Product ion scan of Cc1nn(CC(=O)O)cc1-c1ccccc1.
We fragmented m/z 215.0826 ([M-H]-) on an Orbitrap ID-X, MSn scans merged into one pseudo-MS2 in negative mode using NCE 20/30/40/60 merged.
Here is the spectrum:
mz,intensity,formula
93.0455,3,C5H5N2-
101.0393,38,
115.0427,3,
116.0503,3,
118.0658,15,
128.0502,3,C9H6N-
130.0658,5,
148.0761,3,
156.0688,100,C10H8N2-
157.0765,3,C10H9N2-
171.0922,36,C11H11N2-
215.0817,10,C12H11N2O2-
